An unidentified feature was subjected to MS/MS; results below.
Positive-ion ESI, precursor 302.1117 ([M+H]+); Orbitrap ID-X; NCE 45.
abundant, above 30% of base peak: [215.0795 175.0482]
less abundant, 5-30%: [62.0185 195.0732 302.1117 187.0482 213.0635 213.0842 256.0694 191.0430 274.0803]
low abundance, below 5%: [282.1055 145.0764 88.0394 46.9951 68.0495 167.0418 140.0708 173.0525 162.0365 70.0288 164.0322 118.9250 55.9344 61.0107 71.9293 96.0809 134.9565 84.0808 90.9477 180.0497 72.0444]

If [M+H]+ is correct, the neutral compound is 302.1117 - 1.0073 = 301.1044 Da.
Formula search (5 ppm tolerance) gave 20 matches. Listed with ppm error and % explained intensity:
C8H20FN5O2S2 +0.6 ppm, 86%
C13H14F3N3O2 +2.0 ppm, 85%
C11H11N9O2 +2.8 ppm, 74%
Coverage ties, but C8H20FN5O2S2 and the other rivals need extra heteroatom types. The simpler C13H14F3N3O2 is right (+2.0 ppm; RDBE 7).
Explained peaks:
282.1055 C13H14F2N3O2+, loss of hydrogen fluoride (FH)
274.0803 C11H11F3N3O2+, loss of ethylene (C2H4)
256.0694 C11H9F3N3O+, loss of C2H6O
215.0795 C10H10F3N2+, loss of C3H5NO2
213.0635 C10H8F3N2+, loss of C3H7NO2
195.0732 C10H9F2N2+, loss of C3H6FNO2
187.0482 C8H6F3N2+, loss of C5H9NO2
175.0482 C7H6F3N2+, loss of C6H9NO2
145.0764 C9H9N2+, loss of C4H6F3NO2
Matched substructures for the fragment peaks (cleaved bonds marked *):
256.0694 *C(=O)N(*)C1CCN(c2cccc(C(F)(F)F)n2)C1
215.0795 *C1CCN(c2cccc(C(F)(F)F)n2)C1
213.0635 *C1CCN(c2cccc(C(F)(F)F)n2)C1
145.0764 *c1cccc(N2CCC(*)C2)n1
The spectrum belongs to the C13H14F3N3O2 compound O=C1OCCN1C1CCN(c2cccc(C(F)(F)F)n2)C1.
